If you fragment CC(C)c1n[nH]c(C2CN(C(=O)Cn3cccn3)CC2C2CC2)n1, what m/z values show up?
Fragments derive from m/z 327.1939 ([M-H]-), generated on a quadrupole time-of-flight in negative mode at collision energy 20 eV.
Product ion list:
```
219.154  134
219.163  879
327.193  1000
```
Ion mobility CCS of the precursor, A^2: 194.7
